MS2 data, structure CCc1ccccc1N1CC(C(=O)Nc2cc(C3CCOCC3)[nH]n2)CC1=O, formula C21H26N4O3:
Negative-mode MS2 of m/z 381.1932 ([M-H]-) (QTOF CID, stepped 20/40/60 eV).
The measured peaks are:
381.194:68[C21H25N4O3-] 260.105:9[C13H14N3O3-] 248.105:100[C12H14N3O3-] 220.110:14[C11H14N3O2-] 214.087:4[C13H12NO2-] 204.115:7[C11H14N3O-] 192.078:11[C9H10N3O2-] 174.100:5 166.098:13[C8H12N3O-] 162.067:5[C8H8N3O-] 136.088:12[C7H10N3-]
Collision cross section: 204.8
